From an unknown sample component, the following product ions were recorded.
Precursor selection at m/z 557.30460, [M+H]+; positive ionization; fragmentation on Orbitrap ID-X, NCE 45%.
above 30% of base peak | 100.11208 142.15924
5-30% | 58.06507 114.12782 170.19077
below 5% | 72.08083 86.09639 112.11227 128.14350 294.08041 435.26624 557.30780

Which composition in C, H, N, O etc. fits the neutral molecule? C31H44N2O5S
What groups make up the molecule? ketone; tertiary amine; aniline nitrogen; sulfonamide; benzene ring; furan
Top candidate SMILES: CCCCc1oc2ccc(NS(C)(=O)=O)cc2c1C(=O)c1ccc(OCCCN(CCCC)CCCC)cc1
Compound: Dronedarone
